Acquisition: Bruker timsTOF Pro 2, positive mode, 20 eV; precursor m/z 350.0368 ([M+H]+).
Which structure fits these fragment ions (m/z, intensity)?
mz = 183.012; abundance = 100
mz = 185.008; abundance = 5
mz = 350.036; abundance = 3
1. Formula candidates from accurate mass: C15H12ClN3O3S (+2.1 ppm), C15H6F3N3O4 (-4.3 ppm), C12H8ClN7O4 (-8.9 ppm); 119 CHNOPSFCl formulas within 10 ppm
2. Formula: C15H12ClN3O3S
3. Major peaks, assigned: 183.012 C8H7O3S+
4. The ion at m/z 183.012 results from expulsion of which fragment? C7H6ClN3
5. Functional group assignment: amide, sulfone, benzene ring, imidazole, aryl chloride
6. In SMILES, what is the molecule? c1cc2nc(NC(=O)c3ccccc3S(C)(=O)=O)[nH]c2cc1Cl
